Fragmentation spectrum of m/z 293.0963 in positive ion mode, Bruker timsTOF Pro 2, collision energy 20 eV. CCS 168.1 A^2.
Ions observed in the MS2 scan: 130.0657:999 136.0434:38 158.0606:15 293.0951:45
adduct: [M+H]+
formula: C14H16N2O3S
fragments: 136.0434 C4H10NO2S+, 130.0657 C9H8N+
diagnostic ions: 130.0657 = indolylmethyl (quinolinium)
groups: amide, sulfone, benzene ring, indole
smiles: O=C(Cc1c[nH]c2ccccc12)N1CCS(=O)(=O)CC1
